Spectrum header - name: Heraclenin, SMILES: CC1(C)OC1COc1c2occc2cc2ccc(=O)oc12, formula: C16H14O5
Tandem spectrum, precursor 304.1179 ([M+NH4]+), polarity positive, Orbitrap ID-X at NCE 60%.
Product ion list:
- Mz: 43.018; intensity: 10; label: C2H3O+
- Mz: 65.038; intensity: 26; label: C5H5+
- Mz: 67.054; intensity: 70; label: C5H7+
- Mz: 89.038; intensity: 22
- Mz: 91.054; intensity: 18
- Mz: 129.033; intensity: 19
- Mz: 131.049; intensity: 25
- Mz: 145.028; intensity: 46
- Mz: 147.044; intensity: 100
- Mz: 157.029; intensity: 28; label: C10H5O2+
- Mz: 159.044; intensity: 8; label: C10H7O2+
- Mz: 171.044; intensity: 9; label: C11H7O2+
- Mz: 173.024; intensity: 84; label: C10H5O3+
- Mz: 175.039; intensity: 24; label: C10H7O3+
- Mz: 201.019; intensity: 11; label: C11H5O4+
- Mz: 203.034; intensity: 49; label: C11H7O4+
